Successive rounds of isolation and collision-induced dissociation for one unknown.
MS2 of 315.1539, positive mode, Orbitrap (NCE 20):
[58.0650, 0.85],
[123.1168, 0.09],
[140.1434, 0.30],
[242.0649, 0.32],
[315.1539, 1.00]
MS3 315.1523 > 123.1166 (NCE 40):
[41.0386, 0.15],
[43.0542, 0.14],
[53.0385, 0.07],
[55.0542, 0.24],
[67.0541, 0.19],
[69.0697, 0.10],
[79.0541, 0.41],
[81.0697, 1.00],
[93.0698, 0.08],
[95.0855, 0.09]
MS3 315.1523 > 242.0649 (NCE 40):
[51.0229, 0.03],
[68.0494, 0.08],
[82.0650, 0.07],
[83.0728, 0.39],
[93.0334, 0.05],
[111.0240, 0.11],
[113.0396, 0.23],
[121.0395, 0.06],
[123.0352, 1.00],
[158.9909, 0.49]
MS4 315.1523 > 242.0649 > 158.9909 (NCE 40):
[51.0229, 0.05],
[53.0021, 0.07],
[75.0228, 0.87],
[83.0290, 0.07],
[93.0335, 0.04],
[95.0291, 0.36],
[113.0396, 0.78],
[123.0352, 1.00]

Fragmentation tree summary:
C15H24FN2O2S+ -(C6H9FN2O2S)-> C9H15+
C15H24FN2O2S+ -(C4H11N)-> C11H13FNO2S+ -(C5H9N)-> C6H4FO2S+
ADDUCT: [M+H]+
FORMULA: C15H23FN2O2S
SMILES: CC1(C)CC(NS(=O)(=O)c2ccccc2F)CC(C)(C)N1
